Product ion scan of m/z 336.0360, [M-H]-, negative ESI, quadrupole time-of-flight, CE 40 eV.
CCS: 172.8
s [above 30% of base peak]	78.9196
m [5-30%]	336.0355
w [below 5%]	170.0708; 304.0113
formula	C14H16BrN3O2
precursor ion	C14H15BrN3O2-
diagnostic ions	78.9196 = bromide
rdbe	8
name	N-[1-(3-bromophenyl)-3-methyl-1H-pyrazol-5-yl]-3-methoxypropanamide
smiles	C(=O)(CCOC)Nc1cc(C)nn1-c1cccc(Br)c1
